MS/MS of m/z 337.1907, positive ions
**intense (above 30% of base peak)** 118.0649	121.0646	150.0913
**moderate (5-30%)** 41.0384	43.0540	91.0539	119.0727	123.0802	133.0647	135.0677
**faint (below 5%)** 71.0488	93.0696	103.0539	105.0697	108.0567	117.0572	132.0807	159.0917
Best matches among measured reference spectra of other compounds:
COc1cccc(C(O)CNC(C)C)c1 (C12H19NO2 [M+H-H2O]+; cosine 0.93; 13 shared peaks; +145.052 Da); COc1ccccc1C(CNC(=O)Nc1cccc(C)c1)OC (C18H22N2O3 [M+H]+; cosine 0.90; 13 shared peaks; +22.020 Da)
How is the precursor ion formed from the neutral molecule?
[M+H]+
Exact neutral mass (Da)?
336.1838
Formulas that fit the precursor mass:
C13H28N4O4S (+0.9 ppm), C21H24N2O2 (-1.1 ppm), C12H26FN6O2P (-1.4 ppm); 16 CHNOPSFCl formulas within 5 ppm
Assigned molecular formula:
C21H24N2O2
Main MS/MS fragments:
150.0913 C9H12NO+; 121.0646 C8H9O+; 118.0649 C8H8N+
Equivalents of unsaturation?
11
Putative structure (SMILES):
COc1ccc(C(CNC(=O)C(C)C)c2c[nH]c3ccccc23)cc1
Which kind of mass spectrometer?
Orbitrap ID-X
Which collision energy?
NCE 60
